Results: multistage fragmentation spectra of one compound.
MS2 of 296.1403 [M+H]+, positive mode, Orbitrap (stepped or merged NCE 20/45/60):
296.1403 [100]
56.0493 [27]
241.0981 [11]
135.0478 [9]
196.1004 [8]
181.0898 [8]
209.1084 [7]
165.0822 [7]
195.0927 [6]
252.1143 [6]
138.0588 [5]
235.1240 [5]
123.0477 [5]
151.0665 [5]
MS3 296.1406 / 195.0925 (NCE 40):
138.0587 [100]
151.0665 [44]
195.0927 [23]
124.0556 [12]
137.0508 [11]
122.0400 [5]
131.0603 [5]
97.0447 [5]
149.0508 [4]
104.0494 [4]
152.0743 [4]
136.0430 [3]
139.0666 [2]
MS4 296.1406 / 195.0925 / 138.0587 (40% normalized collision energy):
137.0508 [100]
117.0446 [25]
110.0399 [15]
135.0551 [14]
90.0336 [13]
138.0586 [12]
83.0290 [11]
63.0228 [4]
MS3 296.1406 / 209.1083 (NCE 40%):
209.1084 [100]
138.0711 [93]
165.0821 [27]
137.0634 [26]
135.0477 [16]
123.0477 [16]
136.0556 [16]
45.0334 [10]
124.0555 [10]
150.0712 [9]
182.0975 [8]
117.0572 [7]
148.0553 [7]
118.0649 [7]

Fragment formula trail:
C14H19FN3O3+, minus C4H7NO2 gives C10H12FN2O+, minus C3H5O gives C7H7FN2+
C14H19FN3O3+, minus C3H5NO2 gives C11H14FN2O+
Formula	C14H18FN3O3
Smiles	NCC1CN(c2ccc(N3CCOCC3)c(F)c2)C(=O)O1
